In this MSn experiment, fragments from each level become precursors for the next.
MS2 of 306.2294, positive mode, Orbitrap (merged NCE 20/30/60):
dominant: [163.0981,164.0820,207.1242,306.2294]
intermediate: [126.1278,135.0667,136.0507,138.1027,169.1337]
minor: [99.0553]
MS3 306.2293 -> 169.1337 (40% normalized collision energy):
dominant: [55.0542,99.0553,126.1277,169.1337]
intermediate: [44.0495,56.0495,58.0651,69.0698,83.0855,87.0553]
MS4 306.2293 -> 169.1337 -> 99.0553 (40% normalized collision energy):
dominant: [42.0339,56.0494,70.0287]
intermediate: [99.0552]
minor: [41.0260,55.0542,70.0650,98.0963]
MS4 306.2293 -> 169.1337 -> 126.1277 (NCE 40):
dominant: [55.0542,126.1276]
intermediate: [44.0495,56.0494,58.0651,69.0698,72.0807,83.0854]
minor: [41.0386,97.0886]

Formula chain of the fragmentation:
C16H28N5O+ -(C7H11N3)-> C9H17N2O+ -(C5H10)-> C4H7N2O+
C16H28N5O+ -(C7H11N3)-> C9H17N2O+ -(CHNO)-> C8H16N+
{"adduct": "[M+H]+", "formula": "C16H27N5O", "smiles": "Cc1nn2c(c1C(=O)NCCN1CCCC(C)C1)NCCC2"}
